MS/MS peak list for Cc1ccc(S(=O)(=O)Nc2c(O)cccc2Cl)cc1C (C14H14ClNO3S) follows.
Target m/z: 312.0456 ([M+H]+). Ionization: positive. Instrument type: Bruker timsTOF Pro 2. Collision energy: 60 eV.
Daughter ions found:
77.039 60 C6H5+
78.035 2 C5H4N+
79.042 7 C5H5N+
79.055 41
80.051 10 C5H6N+
103.055 47 C8H7+
104.063 2 C8H8+
105.071 61 C8H9+
107.037 23 C6H5NO+
114.011 18 C5H5ClN+
121.065 4
142.006 5 C6H5ClNO+
143.014 100
